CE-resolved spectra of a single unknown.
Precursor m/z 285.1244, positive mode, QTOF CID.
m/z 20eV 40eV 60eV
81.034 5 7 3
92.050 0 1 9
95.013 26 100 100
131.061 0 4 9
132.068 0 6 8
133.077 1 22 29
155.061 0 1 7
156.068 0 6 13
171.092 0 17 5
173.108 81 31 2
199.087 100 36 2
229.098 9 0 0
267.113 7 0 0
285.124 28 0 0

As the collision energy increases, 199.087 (C12H11N2O+) gives way to 95.013 (C5H3O2+) as the dominant ion.
1. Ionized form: [M+H]+
2. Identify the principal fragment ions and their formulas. 199.087 C12H11N2O+; 173.108 C11H13N2+; 171.092 C11H11N2+; 156.068 C10H8N2+; 133.077 C8H9N2+; 95.013 C5H3O2+
3. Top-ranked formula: C16H16N2O3
4. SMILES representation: CC1CN(C(=O)c2ccco2)c2ccccc2N(C)C1=O
5. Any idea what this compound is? 5-(furan-2-carbonyl)-1,3-dimethyl-2,3,4,5-tetrahydro-1H-1,5-benzodiazepin-2-one
